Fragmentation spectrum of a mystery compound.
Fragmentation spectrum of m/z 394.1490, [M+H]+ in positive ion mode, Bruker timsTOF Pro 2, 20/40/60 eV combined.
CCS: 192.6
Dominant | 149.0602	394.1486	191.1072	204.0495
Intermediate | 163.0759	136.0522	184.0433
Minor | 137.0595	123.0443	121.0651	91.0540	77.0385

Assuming [M+H]+, subtracting the adduct gives 394.1490 - 1.0073 = 393.1417 Da for the neutral.
Formula: C18H18F3N5O2, +1.2 ppm, RDBE 11 (one of 117 candidates at 10 ppm).
Top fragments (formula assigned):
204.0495 C6H5F3N5+, loss of C12H14O2
191.1072 C12H15O2+, loss of C6H4F3N5
184.0433 C6H4F2N5+, loss of C12H15FO2
163.0759 C10H11O2+, loss of C8H8F3N5
149.0602 C9H9O2+, loss of C9H10F3N5
137.0595 C8H9O2+, loss of C10H10F3N5
123.0443 C7H7O2+, loss of C11H12F3N5
121.0651 C8H9O+, loss of C10H10F3N5O
Fragmentation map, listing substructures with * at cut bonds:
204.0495 *Nc1ccc2nnc(C(F)(F)F)n2n1
191.1072 *C(c1ccc2c(c1)OCCO2)C(C)C
149.0602 *C(*)c1ccc2c(c1)OCCO2
137.0595 *c1ccc2c(c1)OCCO2
In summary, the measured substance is CC(C)C(Nc1ccc2nnc(C(F)(F)F)n2n1)c1ccc2c(c1)OCCO2, of composition C18H18F3N5O2.
